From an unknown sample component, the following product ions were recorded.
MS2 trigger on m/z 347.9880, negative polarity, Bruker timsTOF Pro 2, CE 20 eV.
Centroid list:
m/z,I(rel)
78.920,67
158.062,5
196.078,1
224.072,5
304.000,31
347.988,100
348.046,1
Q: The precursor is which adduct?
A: [M-H]-
Q: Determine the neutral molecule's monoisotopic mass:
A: 348.9950
Q: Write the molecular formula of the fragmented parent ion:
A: C15H11BrNO4-
Q: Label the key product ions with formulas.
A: 304.000 C14H11BrNO2-, 224.072 C14H10NO2-, 158.062 C10H8NO-, 78.920 Br-
Q: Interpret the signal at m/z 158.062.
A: C10H8NO-
Q: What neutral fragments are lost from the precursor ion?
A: CO2 (carbon dioxide) to 304.000
Q: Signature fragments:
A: 78.920 = bromide
Q: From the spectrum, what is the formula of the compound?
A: C15H12BrNO4
Q: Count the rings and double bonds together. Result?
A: 10
Q: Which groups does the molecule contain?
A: carboxylic acid; amide; benzene ring; furan; aryl bromide
Q: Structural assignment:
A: O=C(O)C1Cc2ccccc2CN1C(=O)c1coc(Br)c1
